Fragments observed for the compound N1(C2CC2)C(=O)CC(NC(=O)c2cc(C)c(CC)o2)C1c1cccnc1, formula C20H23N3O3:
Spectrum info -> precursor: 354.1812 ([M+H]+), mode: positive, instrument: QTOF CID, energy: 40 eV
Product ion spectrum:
- intense [30-100%]: 173.1079 [C11H13N2+],118.0656 [C8H8N+],137.0604 [C8H9O2+],201.1028 [C12H13N2O+]
- moderate [5-30%]: 145.0768 [C9H9N2+],117.0582 [C8H7N+],91.0551 [C7H7+]
Ion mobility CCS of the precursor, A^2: 196.9
